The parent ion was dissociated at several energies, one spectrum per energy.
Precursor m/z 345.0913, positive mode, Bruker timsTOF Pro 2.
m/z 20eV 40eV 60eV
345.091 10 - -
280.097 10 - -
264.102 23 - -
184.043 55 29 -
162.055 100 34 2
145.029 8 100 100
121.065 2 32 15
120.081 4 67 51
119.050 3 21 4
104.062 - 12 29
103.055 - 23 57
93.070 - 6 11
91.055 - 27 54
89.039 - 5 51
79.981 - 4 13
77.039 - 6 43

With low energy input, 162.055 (C9H8NO2+) is the prominent product ion; with high energy input, 145.029 (C9H5O2+) is.
Which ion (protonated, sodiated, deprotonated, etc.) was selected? [M+H]+. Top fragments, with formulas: 264.102 C17H14NO2+; 184.043 C8H10NO2S+; 162.055 C9H8NO2+; 145.029 C9H5O2+; 120.081 C8H10N+; 119.050 C8H7O+; 104.062 C8H8+; 103.055 C8H7+. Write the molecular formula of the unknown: C17H16N2O4S. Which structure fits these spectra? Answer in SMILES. CC(NC(=O)c1cc2ccccc2o1)c1ccc(S(N)(=O)=O)cc1.
